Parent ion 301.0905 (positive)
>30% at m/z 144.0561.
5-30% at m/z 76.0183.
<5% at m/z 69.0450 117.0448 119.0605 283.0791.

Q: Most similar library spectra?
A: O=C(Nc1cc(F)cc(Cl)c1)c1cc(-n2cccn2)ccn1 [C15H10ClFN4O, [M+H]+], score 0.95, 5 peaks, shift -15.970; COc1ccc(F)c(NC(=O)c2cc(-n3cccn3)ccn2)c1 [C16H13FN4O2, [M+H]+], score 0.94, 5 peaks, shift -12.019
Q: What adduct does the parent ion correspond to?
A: [M+H]+
Q: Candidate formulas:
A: C10H8N10O2 (+0.2 ppm), C15H10F2N4O (+3.2 ppm), C7H14F2N6O3S (+5.4 ppm), C10H16F3N2O3P (-6.1 ppm); 49 CHNOPSFCl formulas within 10 ppm
Q: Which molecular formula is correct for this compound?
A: C15H10F2N4O
Q: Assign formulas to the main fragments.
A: 283.0791 C15H9F2N4+, 144.0561 C8H6N3+, 76.0183 C5H2N+, 69.0450 C3H5N2+
Q: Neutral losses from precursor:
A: H2O (water) to 283.0791
Q: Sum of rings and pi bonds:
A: 12
Q: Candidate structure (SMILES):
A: c1(F)ccc(NC(=O)c2cc(-n3cccn3)ccn2)c(F)c1
Q: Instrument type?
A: Bruker timsTOF Pro 2
Q: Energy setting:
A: 40 eV
Q: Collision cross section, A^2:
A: 165.9
